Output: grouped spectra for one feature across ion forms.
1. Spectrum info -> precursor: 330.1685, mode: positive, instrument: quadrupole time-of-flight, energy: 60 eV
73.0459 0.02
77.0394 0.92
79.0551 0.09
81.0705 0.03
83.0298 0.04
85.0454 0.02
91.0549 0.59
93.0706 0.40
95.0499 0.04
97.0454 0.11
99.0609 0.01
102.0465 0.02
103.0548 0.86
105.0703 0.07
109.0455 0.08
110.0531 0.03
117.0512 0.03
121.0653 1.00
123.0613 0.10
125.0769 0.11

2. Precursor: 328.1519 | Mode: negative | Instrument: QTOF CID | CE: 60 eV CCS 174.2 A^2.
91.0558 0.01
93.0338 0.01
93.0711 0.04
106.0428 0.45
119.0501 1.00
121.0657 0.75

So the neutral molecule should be 329.1612 from 330.1685 as [M+H]+; 329.1592 from 328.1519 as [M-H]-.
Q: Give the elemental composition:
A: C17H22F3NO2
Q: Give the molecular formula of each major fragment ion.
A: from the [M+H]+ precursor, 121.0653 C8H9O+, 105.0703 C8H9+, 81.0705 C6H9+
Q: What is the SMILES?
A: CC(C(=O)NCC1CCCC(C(F)(F)F)C1)c1cccc(O)c1
